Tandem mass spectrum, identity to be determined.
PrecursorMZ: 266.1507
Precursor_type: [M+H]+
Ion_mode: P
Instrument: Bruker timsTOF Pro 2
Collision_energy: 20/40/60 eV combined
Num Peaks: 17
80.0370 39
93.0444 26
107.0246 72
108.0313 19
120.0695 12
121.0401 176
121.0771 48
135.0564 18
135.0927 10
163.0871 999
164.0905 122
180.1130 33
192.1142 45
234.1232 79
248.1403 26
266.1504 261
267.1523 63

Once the [M+H]+ adduct is accounted for, M = 266.1507 - 1.0073 = 265.1434 Da.
Mass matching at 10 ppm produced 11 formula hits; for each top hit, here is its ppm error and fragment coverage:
C13H19N3O3 +2.9 ppm, 89%
C11H16FN7 -6.4 ppm, 66%
C7H20N7O2P +6.8 ppm, 76%
Chosen: C13H19N3O3. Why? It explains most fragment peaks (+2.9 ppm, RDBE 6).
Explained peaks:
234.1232 C12H16N3O2+, loss of methanol (CH4O)
163.0871 C9H11N2O+, loss of C4H9NO2
121.0771 C7H9N2+, loss of C6H11NO3
121.0401 C6H5N2O+, loss of C7H15NO2
107.0246 C5H3N2O+, loss of C8H17NO2
Fragment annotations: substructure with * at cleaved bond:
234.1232 *C(=O)CCNC(=O)c1cn2c(n1)CCC(C)C2
163.0871 *C(=O)c1cn2c(n1)CCC(C)C2
121.0771 *c1cn2c(n1)CCC(*)C2
Everything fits methyl 3-({6-methyl-5H,6H,7H,8H-imidazo[1,2-a]pyridin-2-yl}formamido)propanoate, C13H19N3O3, SMILES COC(=O)CCNC(=O)c1cn2c(n1)CCC(C)C2.
